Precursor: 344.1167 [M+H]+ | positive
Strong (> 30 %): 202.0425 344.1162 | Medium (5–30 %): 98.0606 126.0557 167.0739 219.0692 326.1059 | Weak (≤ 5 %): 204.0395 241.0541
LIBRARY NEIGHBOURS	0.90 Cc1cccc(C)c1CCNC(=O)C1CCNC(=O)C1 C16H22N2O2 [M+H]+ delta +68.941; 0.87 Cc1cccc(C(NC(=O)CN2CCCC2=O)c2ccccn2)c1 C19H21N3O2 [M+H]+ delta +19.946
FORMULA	C18H18ClN3O2
FRAGMENTS	202.0425 C12H9ClN+; 126.0557 C6H8NO2+; 98.0606 C5H8NO+
NAME	N-[(3-chlorophenyl)(pyridin-2-yl)methyl]-2-(2-oxopyrrolidin-1-yl)acetamide
SMILES	O=C(CN1CCCC1=O)NC(c1cccc(Cl)c1)c1ccccn1
INSTRUMENT	Bruker timsTOF Pro 2
COLLISION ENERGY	20 eV
CCS	180.2
